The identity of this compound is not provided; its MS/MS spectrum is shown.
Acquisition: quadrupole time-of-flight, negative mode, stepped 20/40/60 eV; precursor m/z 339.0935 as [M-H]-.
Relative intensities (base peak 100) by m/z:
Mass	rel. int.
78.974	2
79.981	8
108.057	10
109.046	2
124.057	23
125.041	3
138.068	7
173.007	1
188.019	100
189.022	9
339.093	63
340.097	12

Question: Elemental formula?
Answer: C14H17FN4O3S
Question: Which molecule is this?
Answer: 5-fluoro-2-methyl-N-{[(2S,3S)-2-(1H-1,2,4-triazol-5-yl)oxolan-3-yl]methyl}benzene-1-sulfonamide
Question: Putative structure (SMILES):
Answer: Cc1ccc(F)cc1S(=O)(=O)NCC1CCOC1c1ncn[nH]1
